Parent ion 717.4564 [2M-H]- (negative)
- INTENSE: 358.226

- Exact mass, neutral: 359.2321
- Formula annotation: C19H29N5O2
- Best-matching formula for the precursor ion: C38H57N10O4-
- Key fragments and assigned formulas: 358.226 C19H28N5O2-
- Unsaturation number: 8
- Which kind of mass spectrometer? Bruker timsTOF Pro 2
- Collision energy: 20 eV
- CCS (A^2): 266.9
